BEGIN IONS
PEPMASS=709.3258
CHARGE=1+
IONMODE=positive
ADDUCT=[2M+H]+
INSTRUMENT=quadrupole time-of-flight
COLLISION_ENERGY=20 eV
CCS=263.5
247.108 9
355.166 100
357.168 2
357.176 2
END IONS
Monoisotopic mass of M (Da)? 354.1580. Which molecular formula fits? C20H22N2O4. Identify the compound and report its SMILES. COc1ccc(C2CCCCCN2C(=O)c2ccc([N+](=O)[O-])cc2)cc1.
